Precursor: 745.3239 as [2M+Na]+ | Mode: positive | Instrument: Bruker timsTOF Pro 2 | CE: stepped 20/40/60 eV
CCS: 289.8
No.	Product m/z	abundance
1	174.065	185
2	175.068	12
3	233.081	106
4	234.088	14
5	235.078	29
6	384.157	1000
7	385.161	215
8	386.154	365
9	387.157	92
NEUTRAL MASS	361.1669
FORMULA	C18H24ClN5O
SMILES	CC(C)n1ccc(NC(=O)N2CCN(Cc3ccc(Cl)cc3)CC2)n1
